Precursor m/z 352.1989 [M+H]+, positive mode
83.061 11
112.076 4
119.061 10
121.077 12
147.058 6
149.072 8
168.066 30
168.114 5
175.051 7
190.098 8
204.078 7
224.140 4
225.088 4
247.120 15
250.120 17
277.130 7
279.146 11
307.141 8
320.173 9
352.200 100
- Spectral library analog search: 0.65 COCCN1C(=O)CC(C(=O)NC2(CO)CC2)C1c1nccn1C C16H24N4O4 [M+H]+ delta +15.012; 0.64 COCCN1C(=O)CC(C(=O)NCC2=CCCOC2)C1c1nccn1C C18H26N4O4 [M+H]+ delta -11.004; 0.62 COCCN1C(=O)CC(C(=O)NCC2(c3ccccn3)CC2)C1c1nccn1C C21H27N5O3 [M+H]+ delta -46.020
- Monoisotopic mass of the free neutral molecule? 351.1907
- Which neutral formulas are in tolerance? C16H25N5O4 (+2.8 ppm), C11H23F2N9O2 (-7.6 ppm), C13H26F5N3O2 (-8.2 ppm), C15H28F2N3O2P (+8.3 ppm), C12H27FN7O2P (-9.0 ppm); 30 CHNOPSFCl formulas within 10 ppm
- Formula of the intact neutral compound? C16H25N5O4
- Identify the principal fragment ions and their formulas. 250.120 C12H16N3O3+, 247.120 C12H15N4O2+, 168.066 C8H10NO3+, 121.077 C7H9N2+, 83.061 C4H7N2+
- Resolved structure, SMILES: COCCN1C(=O)CC(C(=O)NCC(=O)N(C)C)C1c1nccn1C
- Which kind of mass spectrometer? Bruker timsTOF Pro 2
- CE: stepped 20/40/60 eV
- Collision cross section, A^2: 182.7
